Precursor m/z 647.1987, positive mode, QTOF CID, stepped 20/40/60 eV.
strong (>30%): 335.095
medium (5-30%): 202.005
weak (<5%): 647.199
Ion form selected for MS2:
[2M+Na]+
Calculate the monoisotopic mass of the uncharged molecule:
312.1045
What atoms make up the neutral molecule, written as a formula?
C16H16N4OS
Formula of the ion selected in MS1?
C32H32N8NaO2S2+
Structural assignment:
O=C(NCc1cn2ccsc2n1)N1CCc2ccccc2C1
Name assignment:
N-({imidazo[2,1-b][1,3]thiazol-6-yl}methyl)-1,2,3,4-tetrahydroisoquinoline-2-carboxamide
